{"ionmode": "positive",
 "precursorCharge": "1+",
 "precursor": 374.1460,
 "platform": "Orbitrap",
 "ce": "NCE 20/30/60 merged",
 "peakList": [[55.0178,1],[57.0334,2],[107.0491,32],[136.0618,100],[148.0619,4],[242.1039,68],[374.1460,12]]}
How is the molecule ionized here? [M+H]+. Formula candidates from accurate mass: C17H19N5O5 (+0.3 ppm), C13H23F3N3O4P (+2.4 ppm), C12H28ClN5O2S2 (+3.8 ppm), C14H26ClF2N3O2S (-4.0 ppm); 42 CHNOPSFCl formulas within 5 ppm. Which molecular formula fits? C17H19N5O5. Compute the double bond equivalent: 11. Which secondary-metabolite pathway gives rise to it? Carbohydrates / Nucleosides / Purine nucleos(t)ides. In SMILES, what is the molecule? OCC1OC(n2cnc3c(NCc4ccc(O)cc4)ncnc32)C(O)C1O. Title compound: N6-(4-Hydroxybenzyl)-adenosine. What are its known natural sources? Solanum lycopersicum, Gastrodia elata.
